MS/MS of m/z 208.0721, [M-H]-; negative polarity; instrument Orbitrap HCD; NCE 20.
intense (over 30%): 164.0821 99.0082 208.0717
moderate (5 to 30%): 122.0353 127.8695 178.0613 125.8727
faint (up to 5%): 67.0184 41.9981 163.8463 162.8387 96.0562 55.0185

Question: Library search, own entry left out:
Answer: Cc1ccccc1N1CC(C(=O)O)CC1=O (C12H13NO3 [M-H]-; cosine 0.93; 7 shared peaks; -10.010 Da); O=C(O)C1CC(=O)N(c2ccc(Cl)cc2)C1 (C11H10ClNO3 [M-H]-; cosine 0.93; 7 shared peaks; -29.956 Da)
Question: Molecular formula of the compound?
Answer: C9H11N3O3
Question: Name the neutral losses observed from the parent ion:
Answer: CH2O (formaldehyde) to 178.0613, CO2 (carbon dioxide) to 164.0821
Question: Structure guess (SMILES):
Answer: Cn1ccc(N2CC(C(=O)O)CC2=O)n1
